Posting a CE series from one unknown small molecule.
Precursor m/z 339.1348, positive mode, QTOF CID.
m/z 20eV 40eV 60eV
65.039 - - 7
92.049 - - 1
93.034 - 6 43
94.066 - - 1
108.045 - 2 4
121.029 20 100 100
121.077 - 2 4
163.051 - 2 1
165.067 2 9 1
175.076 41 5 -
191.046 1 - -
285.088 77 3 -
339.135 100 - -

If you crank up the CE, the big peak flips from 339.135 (C19H19N2O4+) to 121.029 (C7H5O2+).
{"adduct": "[M+H]+", "fragments": "285.088 C15H13N2O4+; 175.076 C11H11O2+; 121.029 C7H5O2+; 93.034 C6H5O+", "formula": "C19H18N2O4", "smiles": "Cn1c(=O)oc2cc(NC(=O)c3ccc(OCC4CC4)cc3)ccc21"}
